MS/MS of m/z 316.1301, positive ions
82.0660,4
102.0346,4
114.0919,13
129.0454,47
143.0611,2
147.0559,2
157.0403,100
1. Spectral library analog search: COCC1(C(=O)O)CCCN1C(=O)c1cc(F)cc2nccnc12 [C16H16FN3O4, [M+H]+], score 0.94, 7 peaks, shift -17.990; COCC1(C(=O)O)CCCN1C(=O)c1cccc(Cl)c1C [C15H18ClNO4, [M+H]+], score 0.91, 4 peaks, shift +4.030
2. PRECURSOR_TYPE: [M+H]+
3. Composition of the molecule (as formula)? C16H17N3O4
4. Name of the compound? 2-(methoxymethyl)-1-(quinoxaline-5-carbonyl)pyrrolidine-2-carboxylic acid
5. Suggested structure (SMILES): c1cnc2cccc(C(=O)N3CCCC3(COC)C(=O)O)c2n1
6. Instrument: Bruker timsTOF Pro 2
7. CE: 40 eV
8. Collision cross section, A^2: 167.2
